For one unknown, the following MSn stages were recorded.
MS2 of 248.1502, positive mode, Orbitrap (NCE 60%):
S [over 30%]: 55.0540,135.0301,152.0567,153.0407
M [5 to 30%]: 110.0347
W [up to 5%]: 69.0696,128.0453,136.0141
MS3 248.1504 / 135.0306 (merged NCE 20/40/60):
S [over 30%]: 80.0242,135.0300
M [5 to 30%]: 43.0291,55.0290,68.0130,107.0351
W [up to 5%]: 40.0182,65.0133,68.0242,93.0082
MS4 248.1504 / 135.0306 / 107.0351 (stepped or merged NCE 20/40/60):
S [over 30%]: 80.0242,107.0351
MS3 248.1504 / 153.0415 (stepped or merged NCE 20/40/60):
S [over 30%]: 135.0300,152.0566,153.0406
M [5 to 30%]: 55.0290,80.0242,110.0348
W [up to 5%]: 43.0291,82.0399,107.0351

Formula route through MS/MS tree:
C12H18N5O+, minus C7H15N gives C5H3N4O+, minus CO gives C4H3N4+
Anyone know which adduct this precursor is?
[M+H]+
What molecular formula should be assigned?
C12H17N5O
Any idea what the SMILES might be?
C1CCCC(COc2nc(N)nc3nc[nH]c23)C1
